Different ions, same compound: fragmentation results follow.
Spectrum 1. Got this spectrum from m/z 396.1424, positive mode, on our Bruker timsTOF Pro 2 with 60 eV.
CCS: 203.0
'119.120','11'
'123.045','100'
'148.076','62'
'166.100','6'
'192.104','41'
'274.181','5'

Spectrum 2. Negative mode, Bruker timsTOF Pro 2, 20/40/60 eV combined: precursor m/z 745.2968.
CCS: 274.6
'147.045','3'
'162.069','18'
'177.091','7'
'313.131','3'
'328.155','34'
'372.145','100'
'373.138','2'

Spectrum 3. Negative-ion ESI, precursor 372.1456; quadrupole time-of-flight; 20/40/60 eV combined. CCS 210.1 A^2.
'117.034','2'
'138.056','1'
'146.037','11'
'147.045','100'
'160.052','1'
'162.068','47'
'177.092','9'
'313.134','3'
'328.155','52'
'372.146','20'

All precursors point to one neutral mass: 373.1532 from 396.1424 as [M+Na]+; 373.1520 from 745.2968 as [2M-H]-; 373.1529 from 372.1456 as [M-H]-.
- Formula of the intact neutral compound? C20H23NO6
- Major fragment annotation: from the [M-H]- precursor, 328.155 C19H22NO4-, 177.092 C11H13O2-, 162.068 C10H10O2-, 147.045 C9H7O2-, 146.037 C9H6O2-
- Best-matching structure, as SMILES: COc1cc2c(cc1OC)C(CC(=O)O)N(C(=O)c1cc(C)oc1C)CC2
- Assigned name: 2-[2-(2,5-dimethylfuran-3-carbonyl)-6,7-dimethoxy-1,2,3,4-tetrahydroisoquinolin-1-yl]acetic acid
